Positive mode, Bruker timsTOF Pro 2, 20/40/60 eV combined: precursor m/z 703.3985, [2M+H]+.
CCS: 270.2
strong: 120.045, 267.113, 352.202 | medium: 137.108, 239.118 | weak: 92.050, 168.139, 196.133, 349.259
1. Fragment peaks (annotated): 352.202 C21H26N3O2+; 267.113 C16H15N2O2+; 239.118 C15H15N2O+; 120.045 C7H6NO+
2. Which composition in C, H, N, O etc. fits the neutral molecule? C21H25N3O2
3. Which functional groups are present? amide, benzene ring, pyridine, piperidine
4. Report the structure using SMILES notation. Cc1ccc(N(CC(=O)N2CCCCC2)C(=O)c2ccc(C)nc2)cc1
